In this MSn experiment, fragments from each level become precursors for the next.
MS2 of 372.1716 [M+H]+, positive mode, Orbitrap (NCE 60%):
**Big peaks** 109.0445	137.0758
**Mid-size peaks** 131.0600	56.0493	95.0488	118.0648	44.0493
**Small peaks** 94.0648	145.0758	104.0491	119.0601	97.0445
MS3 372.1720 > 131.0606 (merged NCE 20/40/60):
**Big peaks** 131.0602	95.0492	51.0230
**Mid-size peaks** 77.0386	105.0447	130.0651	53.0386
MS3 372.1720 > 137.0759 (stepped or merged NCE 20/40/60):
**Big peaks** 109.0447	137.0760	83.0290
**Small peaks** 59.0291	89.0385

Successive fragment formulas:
C20H23FN3O3+ -(C12H16FNO3)-> C8H7N2+
C20H23FN3O3+ -(C11H13N3O3)-> C9H10F+
Identify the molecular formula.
C20H22FN3O3
Connectivity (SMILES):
CC(C)(NCC(O)Cn1c(-c2ccccc2)noc1=O)c1cccc(F)c1
